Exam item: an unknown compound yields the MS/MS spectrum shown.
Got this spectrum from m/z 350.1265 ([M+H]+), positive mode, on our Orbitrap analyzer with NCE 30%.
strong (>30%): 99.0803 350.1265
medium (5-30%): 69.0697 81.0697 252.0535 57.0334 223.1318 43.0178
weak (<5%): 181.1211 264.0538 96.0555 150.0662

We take [M+H]+, so the intact neutral weighs 350.1265 - 1.0073 = 349.1192 Da.
Accurate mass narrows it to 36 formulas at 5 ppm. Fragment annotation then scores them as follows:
C16H20N3O4P +0.2 ppm, 100%
C17H20ClN3O3 -0.3 ppm, 100%
C12H17F2N5O5 -1.6 ppm, 100%
C15H16FN5O4 +1.7 ppm, 100%
The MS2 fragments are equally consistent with C17H20ClN3O3 and with C16H20N3O4P; C17H20ClN3O3 is the formula (-0.3 ppm, RDBE 9).
Given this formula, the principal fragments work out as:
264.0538 C12H11ClN3O2+, loss of C5H10O
252.0535 C11H11ClN3O2+, loss of C6H10O
99.0803 C6H11O+, loss of C11H10ClN3O2
81.0697 C6H9+, loss of C11H12ClN3O3
69.0697 C5H9+, loss of C12H12ClN3O3
57.0334 C3H5O+, loss of C14H16ClN3O2
43.0178 C2H3O+, loss of C15H18ClN3O2
Observed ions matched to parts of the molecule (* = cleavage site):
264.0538 *Cn1cc(NC(=O)COc2ccc(Cl)cc2)cn1
252.0535 *n1cc(NC(=O)COc2ccc(Cl)cc2)cn1
99.0803 *CC1CCOCC1
Structure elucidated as O=C(COc1ccc(Cl)cc1)Nc1cnn(CC2CCOCC2)c1; its formula is C17H20ClN3O3.
